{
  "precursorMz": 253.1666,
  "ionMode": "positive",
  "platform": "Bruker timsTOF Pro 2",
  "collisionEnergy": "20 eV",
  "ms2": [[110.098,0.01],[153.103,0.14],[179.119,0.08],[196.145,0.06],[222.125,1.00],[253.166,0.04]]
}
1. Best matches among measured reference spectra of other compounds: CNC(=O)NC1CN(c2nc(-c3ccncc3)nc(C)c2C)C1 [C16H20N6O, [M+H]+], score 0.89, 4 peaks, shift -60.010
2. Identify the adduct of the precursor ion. [M+H]+
3. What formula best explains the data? C12H20N4O2
4. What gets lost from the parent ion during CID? CH5N (methylamine) to 222.125
5. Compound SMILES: CNC(=O)NCC1CCCCN1Cc1ccon1
